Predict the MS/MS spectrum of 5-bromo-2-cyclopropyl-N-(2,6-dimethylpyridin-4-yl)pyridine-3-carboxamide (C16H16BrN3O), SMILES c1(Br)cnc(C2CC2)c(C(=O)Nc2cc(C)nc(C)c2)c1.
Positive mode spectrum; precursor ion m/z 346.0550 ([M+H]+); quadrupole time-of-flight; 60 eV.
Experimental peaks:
# MAJOR (above 30% of base peak)
117.0581 [C8H7N+]
# MODERATE (5-30%)
89.0396 [C7H5+] 90.0472 [C7H6+] 116.0504 [C8H6N+] 123.0924 [C7H11N2+] 124.0764 145.0533 [C9H7NO+] 149.0720 [C8H9N2O+] 183.0923 194.9684 [C8H6BrN+] 273.9973 [C12H9BrN3+] 288.0137 [C13H11BrN3+]
CCS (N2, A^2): 179.6
